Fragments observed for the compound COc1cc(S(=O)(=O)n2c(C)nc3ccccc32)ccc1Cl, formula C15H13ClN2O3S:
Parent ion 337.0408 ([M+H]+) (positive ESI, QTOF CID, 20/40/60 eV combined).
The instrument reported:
BEGIN PEAKS
75.0237	4 [C6H3+]
77.0395	17 [C6H5+]
107.0134	4
111.0004	27
113.0161	5
125.9875	32
131.0612	4 [C8H7N2+]
132.0688	8 [C8H8N2+]
141.0110	32
157.0060	26
169.0173	10
204.9732	100 [C7H6ClO3S+]
337.0414	49 [C15H14ClN2O3S+]
END PEAKS
CCS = 170.0
